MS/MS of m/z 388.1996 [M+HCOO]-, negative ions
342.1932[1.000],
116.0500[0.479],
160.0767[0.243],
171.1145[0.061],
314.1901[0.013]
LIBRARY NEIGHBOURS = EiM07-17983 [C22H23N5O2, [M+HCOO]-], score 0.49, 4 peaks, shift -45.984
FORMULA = C18H25N5O2
SMILES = CCC1(CO)CCCN1C(=O)NC(C)c1cn(-c2ccccc2)nn1
INSTRUMENT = Bruker timsTOF Pro 2
COLLISION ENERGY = 20 eV
CCS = 195.7
